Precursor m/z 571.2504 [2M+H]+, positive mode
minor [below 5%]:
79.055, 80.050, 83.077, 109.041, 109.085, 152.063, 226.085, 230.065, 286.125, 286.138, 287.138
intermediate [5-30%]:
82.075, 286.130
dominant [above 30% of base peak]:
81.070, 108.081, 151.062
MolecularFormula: C14H15N5O2. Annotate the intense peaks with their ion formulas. 286.130 C14H16N5O2+, 230.065 C10H8N5O2+, 151.062 C6H7N4O+, 108.081 C7H10N+, 81.070 C6H9+. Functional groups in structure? methoxy, nitrile. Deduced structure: COc1cnc(-c2noc(C3(C#N)CCCCC3)n2)cn1. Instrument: Bruker timsTOF Pro 2. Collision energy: 60 eV. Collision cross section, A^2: 229.7.
